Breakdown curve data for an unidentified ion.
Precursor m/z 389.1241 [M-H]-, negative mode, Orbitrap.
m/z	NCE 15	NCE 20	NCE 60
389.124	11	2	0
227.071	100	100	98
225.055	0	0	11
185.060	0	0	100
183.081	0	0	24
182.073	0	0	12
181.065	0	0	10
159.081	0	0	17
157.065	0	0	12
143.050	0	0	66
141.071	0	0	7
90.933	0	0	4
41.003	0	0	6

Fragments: 227.071 C14H11O3-, 225.055 C14H9O3-, 183.081 C13H11O-, 182.073 C13H10O-, 143.050 C10H7O-
Formula: C20H22O8
Class: Stilbene glycosides
Smiles: Oc1cc(C=Cc2ccc(O)cc2)cc(OC2OC(CO)C(O)C(O)C2O)c1
Name: Resveratrol 3-Glucoside
Reported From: Vitis vinifera, Picea sitchensis and 46 more
